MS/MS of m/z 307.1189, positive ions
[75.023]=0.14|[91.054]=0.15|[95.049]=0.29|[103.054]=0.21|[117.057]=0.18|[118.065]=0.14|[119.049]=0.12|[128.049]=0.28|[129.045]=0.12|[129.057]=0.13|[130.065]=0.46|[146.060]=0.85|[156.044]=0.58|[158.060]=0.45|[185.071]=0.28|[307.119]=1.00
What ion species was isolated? [M+H]+
Assigned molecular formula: C17H14N4O2
Give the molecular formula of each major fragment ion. 158.060 C10H8NO+, 156.044 C10H6NO+, 130.065 C9H8N+
Can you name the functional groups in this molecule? amide; benzene ring; pyridine; pyrimidine
Which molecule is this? 7-(isoquinoline-4-carbonyl)-3H,4H,5H,6H,7H,8H-pyrido[3,4-d]pyrimidin-4-one
Q: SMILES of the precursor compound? O=C(c1cncc2ccccc12)N1CCc2c(nc[nH]c2=O)C1
MS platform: Orbitrap ID-X, MSn scans merged into one pseudo-MS2
CE: NCE 20/40/45/60 merged
